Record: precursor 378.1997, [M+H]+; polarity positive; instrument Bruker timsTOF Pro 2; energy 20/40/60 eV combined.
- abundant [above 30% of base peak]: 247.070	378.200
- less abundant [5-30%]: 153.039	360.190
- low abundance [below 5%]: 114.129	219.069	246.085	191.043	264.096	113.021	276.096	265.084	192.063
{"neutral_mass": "377.1915", "fragments": "360.190 C20H24F2N3O+; 247.070 C13H9F2N2O+; 114.129 C7H16N+", "neutral_losses": "H2O (water) to 360.190", "formula": "C20H25F2N3O2", "groups": "amide, alcohol, benzene ring, pyrazole, aryl fluoride", "smiles": "CCCC(CCO)CNC(=O)c1nn(-c2ccc(F)c(F)c2)c2c1CCC2"}
